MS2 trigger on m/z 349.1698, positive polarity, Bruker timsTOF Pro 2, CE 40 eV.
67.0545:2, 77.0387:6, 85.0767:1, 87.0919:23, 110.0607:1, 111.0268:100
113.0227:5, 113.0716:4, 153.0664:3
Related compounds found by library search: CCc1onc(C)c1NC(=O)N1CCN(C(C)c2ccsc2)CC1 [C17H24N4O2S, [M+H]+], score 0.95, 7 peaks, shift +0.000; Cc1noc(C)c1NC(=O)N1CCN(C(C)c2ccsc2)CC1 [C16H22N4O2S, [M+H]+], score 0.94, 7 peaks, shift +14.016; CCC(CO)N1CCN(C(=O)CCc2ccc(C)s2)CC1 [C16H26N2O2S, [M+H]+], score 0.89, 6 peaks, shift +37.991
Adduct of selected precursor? [M+H]+
Which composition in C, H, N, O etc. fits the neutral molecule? C17H24N4O2S
Write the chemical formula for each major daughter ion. 113.0716 C5H9N2O+; 111.0268 C6H7S+; 87.0919 C4H11N2+
In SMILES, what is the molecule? CCc1noc(C)c1NC(=O)N1CCN(C(C)c2ccsc2)CC1
What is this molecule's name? N-(3-ethyl-5-methyl-1,2-oxazol-4-yl)-4-[1-(thiophen-3-yl)ethyl]piperazine-1-carboxamide
